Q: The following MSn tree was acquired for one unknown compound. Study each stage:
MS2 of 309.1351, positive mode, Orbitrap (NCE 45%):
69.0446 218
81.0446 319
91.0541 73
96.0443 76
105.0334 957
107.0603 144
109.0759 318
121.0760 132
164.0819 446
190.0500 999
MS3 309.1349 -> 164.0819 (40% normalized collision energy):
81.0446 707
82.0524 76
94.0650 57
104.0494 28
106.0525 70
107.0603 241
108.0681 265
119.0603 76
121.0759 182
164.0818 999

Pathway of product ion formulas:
C17H17N4O2+ -(C9H7NO)-> C8H10N3O+
{"adduct": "[M+H]+", "formula": "C17H16N4O2", "smiles": "O=C(c1cc(-c2ccccc2)on1)N1CC(Cn2ccnc2)C1"}
